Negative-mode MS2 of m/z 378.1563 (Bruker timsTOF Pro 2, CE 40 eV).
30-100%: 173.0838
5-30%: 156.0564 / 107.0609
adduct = [M-H]-
formula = C20H21N5O3
smiles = C1COc2cc(C(C)NC(=O)Nc3ccnn3-c3cc(C)ccn3)ccc2O1
